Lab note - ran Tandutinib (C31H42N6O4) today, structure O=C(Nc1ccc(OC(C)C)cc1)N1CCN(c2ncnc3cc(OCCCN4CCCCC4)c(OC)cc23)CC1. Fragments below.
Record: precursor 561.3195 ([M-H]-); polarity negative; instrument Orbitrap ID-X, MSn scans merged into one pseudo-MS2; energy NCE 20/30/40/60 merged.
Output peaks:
(174.0305,11.9),(187.0388,7.9) "C9H5N3O2-",(188.0462,43.5) "C9H6N3O2-",(202.0620,20.2) "C10H8N3O2-",(300.1582,8.5),(313.1655,8.1) "C17H21N4O2-",(384.2391,100.0) "C21H30N5O2-"
